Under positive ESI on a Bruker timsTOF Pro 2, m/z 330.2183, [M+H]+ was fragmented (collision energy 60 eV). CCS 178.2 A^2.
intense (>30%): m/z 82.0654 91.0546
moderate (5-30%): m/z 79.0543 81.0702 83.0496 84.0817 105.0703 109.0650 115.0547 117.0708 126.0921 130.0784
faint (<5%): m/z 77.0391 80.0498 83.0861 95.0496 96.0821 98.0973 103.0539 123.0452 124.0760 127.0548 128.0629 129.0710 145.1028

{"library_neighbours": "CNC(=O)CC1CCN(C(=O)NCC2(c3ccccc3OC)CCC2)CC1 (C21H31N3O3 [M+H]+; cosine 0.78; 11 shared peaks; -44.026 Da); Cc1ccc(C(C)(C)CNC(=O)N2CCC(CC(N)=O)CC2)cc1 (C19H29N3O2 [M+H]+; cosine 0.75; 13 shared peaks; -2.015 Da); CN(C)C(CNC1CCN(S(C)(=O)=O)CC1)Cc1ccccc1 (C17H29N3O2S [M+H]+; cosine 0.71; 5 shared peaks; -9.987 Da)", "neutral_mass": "329.2103", "formula": "C19H27N3O2", "fragments": "126.0921 C7H12NO+, 91.0546 C7H7+, 82.0654 C5H8N+", "smiles": "C(C(N)=O)C1CCN(C(=O)NC(Cc2ccccc2)C2CC2)CC1"}
